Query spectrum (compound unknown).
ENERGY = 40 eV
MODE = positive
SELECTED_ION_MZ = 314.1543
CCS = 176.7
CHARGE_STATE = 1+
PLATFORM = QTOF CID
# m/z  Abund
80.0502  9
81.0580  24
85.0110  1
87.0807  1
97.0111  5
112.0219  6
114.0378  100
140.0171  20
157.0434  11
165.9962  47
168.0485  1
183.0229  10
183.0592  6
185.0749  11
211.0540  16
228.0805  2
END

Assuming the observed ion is [M+H]+, M is 314.1543 - 1.0073 = 313.1470 Da.
Note: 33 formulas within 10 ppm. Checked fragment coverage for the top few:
C14H23N3O3S +3.2 ppm, 88%
C8H24N7O2PS +6.5 ppm, 62%
C19H23NOS -9.6 ppm, 50%
Assigned: C14H23N3O3S; ppm error +3.2; rings + double bonds 5.
Reading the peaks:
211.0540 C9H11N2O2S+, loss of C5H13NO
165.9962 C7H4NO2S+, loss of C7H20N2O
140.0171 C6H6NOS+, loss of C8H18N2O2
114.0378 C5H8NS+, loss of C9H16N2O3
81.0580 C5H7N+, loss of C9H17N2O3S
Fragment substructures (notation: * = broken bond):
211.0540 *C(=O)Nc1cc(C(=O)NCC)sc1C
165.9962 *C(=O)Nc1cc(C(*)=O)sc1C
114.0378 *Nc1cc(*)sc1C
Structure: CCNC(=O)c1cc(NC(=O)NC(C)(CC)CO)c(C)s1 (C14H23N3O3S).
